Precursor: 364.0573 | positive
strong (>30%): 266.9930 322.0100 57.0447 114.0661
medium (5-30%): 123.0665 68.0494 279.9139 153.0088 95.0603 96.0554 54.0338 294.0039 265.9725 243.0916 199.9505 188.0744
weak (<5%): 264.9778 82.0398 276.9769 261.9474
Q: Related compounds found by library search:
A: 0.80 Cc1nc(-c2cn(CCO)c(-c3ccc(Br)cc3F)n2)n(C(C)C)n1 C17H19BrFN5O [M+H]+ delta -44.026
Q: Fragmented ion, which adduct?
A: [M+H]+
Q: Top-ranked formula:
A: C15H15BrFN5
Q: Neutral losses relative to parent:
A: C3H6 (propene) to 322.0100
Q: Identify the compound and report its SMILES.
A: C(C)(C)n1nc(C)nc1-c1cnc(-c2ccc(Br)cc2F)[nH]1
Q: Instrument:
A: Orbitrap ID-X
Q: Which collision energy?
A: 60% (normalized)
